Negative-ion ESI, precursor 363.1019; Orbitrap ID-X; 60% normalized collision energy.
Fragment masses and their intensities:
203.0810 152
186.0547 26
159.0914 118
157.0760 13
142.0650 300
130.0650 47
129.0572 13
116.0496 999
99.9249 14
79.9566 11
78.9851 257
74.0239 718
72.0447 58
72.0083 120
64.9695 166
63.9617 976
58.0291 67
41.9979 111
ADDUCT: [M-H]-
FORMULA: C17H20N2O5S
SMILES: c12ccccc1[nH]cc2CC(NC(=O)CC1CCS(=O)(=O)C1)C(=O)O
